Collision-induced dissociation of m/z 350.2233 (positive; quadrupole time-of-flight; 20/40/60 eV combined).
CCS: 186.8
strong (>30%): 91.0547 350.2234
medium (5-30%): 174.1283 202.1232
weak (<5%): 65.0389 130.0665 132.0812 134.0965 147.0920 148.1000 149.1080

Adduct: [M+H]+
Formula: C22H27N3O
Groups: amide, tertiary amine, benzene ring, pyridine, piperidine, pyrrolidine
Smiles: O=C(C1CCCN(Cc2ccccc2)C1)N1CCCC1c1ccncc1
